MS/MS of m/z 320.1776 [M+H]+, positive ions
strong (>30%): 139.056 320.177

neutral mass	319.1696
formula	C17H22FN3O2
smiles	N1(Cc2ccc(OC)c(F)c2)CCOC(Cn2cc(C)cn2)C1
instrument	Bruker timsTOF Pro 2
collision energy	20 eV
ccs	172.5
